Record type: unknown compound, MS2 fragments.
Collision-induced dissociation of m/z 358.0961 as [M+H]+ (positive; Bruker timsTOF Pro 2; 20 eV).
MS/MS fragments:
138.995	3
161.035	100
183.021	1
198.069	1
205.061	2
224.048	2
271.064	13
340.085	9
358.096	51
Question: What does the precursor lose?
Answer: H2O (water) to 340.085
Question: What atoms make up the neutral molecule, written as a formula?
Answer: C18H16ClN3O3
Question: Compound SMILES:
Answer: O=C(c1ccc2[nH]c(=O)[nH]c2c1)N1CCOC(c2ccc(Cl)cc2)C1
